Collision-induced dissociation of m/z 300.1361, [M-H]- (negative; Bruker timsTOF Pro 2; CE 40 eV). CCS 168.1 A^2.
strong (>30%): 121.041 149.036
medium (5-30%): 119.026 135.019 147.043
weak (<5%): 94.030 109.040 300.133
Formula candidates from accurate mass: C11H22F3N3OS (-0.6 ppm), C16H19N3O3 (+2.4 ppm), C12H25ClFNO4 (-7.4 ppm), C11H17F2N7O (-9.6 ppm); 30 CHNOPSFCl formulas within 10 ppm. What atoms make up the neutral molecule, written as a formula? C16H19N3O3. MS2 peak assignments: 149.036 C7H5N2O2-, 135.019 C6H3N2O2-, 121.041 C6H5N2O-, 119.026 C6H3N2O-. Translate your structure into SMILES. O=C(Cn1c(=O)oc2cccnc21)NCCC1=CCCCC1.
